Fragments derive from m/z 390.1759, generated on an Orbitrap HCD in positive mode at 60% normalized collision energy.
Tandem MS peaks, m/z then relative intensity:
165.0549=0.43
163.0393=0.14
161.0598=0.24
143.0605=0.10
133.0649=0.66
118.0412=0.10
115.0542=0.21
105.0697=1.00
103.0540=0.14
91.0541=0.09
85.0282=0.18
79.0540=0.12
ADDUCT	[M+NH4]+
FORMULA	C17H24O9
NAME	Syringin
SMILES	COc1cc(C=CCO)cc(OC)c1OC1OC(CO)C(O)C(O)C1O
